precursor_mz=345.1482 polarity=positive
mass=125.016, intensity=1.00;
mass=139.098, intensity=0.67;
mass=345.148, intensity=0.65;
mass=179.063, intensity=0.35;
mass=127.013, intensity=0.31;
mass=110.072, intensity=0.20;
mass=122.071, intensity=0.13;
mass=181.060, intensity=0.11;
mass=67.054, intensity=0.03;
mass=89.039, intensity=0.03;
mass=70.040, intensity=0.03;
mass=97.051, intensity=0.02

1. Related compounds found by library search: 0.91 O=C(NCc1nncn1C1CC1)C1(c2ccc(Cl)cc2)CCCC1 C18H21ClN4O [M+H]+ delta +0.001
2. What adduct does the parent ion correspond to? [M+H]+
3. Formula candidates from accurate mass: C13H18F2N6O3 (+0.2 ppm), C15H30ClFOS2 (-0.4 ppm), C18H21ClN4O (+1.6 ppm), C10H22ClFN6O4 (+9.9 ppm); 70 CHNOPSFCl formulas within 10 ppm
4. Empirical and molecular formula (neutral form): C18H21ClN4O
5. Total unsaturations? 10
6. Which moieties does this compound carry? amide, benzene ring, aryl chloride
7. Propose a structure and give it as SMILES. O=C(NCc1nncn1C1CC1)C1(c2cccc(Cl)c2)CCCC1
8. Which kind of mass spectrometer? Bruker timsTOF Pro 2
9. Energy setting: stepped 20/40/60 eV
10. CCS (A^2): 180.7
